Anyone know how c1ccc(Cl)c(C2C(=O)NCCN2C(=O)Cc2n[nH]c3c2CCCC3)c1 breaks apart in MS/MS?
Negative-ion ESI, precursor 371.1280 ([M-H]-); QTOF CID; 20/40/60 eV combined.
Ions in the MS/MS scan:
dominant: 161.0717
intermediate: 105.0714	209.0479	328.1218	371.1286
minor: 105.0465	133.0852	135.0929	302.1138	312.1133
CCS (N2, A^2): 194.0
